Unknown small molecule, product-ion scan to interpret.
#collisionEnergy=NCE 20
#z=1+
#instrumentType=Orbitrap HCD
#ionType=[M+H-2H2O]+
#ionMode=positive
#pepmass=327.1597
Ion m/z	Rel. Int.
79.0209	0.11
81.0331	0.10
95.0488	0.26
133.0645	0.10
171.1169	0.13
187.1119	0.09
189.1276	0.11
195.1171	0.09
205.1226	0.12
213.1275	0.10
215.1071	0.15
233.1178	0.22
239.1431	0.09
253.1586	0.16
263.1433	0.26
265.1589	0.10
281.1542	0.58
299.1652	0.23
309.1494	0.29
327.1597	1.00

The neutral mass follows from [M+H-2H2O]+ as 327.1597 + 35.0139 = 362.1736 Da.
Against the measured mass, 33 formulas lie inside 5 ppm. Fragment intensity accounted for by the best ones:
C12H28ClFN4O5 +0.9 ppm, 80%
C11H28FN4O6P +1.4 ppm, 94%
C20H26O6 +1.7 ppm, 97%
C10H24F2N6O6 +2.8 ppm, 94%
Best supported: C20H26O6, mass error +1.7 ppm, RDBE 8.
Can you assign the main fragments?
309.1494 C20H21O3+, loss of water (H2O)
299.1652 C19H23O3+, loss of carbon monoxide (CO)
281.1542 C19H21O2+, loss of formic acid (or H2O + CO) (CH2O2)
263.1433 C19H19O+, loss of CH4O3
253.1586 C18H21O+, loss of C2H2O3
233.1178 C14H17O3+, loss of C6H6O
215.1071 C14H15O2+, loss of C6H8O2
171.1169 C13H15+, loss of C7H8O4
95.0488 C6H7O+, loss of C14H16O3
Candidate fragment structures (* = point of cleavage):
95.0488 *CC(*)c1ccoc1
Best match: CC1CC(O)C2(CO)C(CO)=CCCC2C12CC(c1ccoc1)OC2=O [C20H26O6]
So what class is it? Terpene lactones
What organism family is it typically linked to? Lamiaceae
